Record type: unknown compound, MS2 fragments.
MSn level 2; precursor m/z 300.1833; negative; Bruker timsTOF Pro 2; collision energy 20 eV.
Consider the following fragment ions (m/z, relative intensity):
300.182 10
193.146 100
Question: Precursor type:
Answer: [M-H]-
Question: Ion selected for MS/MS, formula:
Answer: C16H22N5O-
Question: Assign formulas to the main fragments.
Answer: 193.146 C10H17N4-
Question: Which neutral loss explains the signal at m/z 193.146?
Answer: C6H5NO
Question: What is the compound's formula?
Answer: C16H23N5O
Question: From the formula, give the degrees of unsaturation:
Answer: 8
Question: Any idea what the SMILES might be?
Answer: Cc1[nH]ccc1C(=O)N1CCCCC1c1n[nH]c(C(C)C)n1
